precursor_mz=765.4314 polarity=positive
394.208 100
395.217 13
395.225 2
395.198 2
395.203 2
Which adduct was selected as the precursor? [2M+Na]+. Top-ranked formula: C21H29N3O3. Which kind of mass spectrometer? Bruker timsTOF Pro 2. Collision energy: 40 eV. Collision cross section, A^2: 278.5.
